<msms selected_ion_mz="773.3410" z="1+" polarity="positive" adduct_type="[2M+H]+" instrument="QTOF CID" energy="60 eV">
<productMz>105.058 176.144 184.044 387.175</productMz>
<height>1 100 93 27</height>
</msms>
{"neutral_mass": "386.1664", "formula": "C21H26N2O3S", "precursor_ion": "C42H53N4O6S2+", "smiles": "CS(=O)(=O)c1ccc(NCC(=O)N2CCC(Cc3ccccc3)CC2)cc1"}
